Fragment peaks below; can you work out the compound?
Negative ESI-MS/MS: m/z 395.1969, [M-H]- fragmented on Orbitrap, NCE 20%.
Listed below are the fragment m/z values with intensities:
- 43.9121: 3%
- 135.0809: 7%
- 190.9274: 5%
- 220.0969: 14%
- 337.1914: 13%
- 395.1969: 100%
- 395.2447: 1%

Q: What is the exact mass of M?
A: 396.2049
Q: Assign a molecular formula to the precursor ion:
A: C23H27N2O4-
Q: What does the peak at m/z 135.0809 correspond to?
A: C9H11O-
Q: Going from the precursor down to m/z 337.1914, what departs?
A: C2H2O2
Q: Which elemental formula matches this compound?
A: C23H28N2O4
Q: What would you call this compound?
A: 4-{[(2-isopropylphenoxy)acetyl]amino}-N-(tetrahydro-2-furanylmethyl)benzamide
Q: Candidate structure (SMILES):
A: C(NC(=O)c1ccc(NC(=O)COc2ccccc2C(C)C)cc1)C1CCCO1
